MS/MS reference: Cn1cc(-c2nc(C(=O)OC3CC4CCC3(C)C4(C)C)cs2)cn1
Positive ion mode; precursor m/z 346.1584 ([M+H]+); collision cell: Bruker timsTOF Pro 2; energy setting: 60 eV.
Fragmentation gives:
# mz, height (%), Ion
67.055, 4, C5H7+
79.054, 15, C6H7+
81.070, 100, C6H9+
83.084, 3, 
95.087, 11, C7H11+
109.100, 4, 
120.056, 30, 
137.016, 3, 
147.037, 2, 
164.027, 13, 
192.023, 11, 
193.022, 2, 
